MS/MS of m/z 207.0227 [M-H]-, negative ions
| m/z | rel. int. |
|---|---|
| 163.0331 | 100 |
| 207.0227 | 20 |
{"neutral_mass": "208.0306", "formula": "C9H8N2O2S", "fragments": "163.0331 C8H7N2S-", "neutral_losses": "CO2 (carbon dioxide) to 163.0331", "smiles": "O=C(O)c1c(C2CC2)nc2sccn12", "instrument": "Orbitrap ID-X", "collision_energy": "stepped or merged NCE 15/20/60"}
